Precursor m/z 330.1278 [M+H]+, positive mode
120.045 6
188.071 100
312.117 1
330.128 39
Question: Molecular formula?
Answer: C17H19N3O2S
Question: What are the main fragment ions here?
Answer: 188.071 C11H10NO2+, 120.045 C7H6NO+
Question: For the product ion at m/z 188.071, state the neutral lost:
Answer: C6H10N2S
Question: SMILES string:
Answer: c1cc(NC(=O)C2CC2)ccc1C(=O)Nc1ncc(C(C)C)s1
Question: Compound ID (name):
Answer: 4-cyclopropaneamido-N-[5-(propan-2-yl)-1,3-thiazol-2-yl]benzamide
Question: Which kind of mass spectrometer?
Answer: Bruker timsTOF Pro 2
Question: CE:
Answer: 20 eV
Question: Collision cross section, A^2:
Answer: 188.1
